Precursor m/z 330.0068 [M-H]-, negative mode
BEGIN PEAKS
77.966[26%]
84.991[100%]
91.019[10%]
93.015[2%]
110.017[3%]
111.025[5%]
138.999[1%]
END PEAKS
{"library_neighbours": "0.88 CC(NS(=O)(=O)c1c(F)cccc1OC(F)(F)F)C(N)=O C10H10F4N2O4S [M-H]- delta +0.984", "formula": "C10H9F4NO5S", "fragments": "111.025 C6H4FO-, 91.019 C6H3O-, 84.991 CF3O-, 77.966 NO2S-", "name": "2-[2-fluoro-6-(trifluoromethoxy)benzenesulfonamido]propanoic acid", "smiles": "CC(NS(=O)(=O)c1c(F)cccc1OC(F)(F)F)C(=O)O", "instrument": "Bruker timsTOF Pro 2", "collision_energy": "60 eV", "ccs": "217.7"}
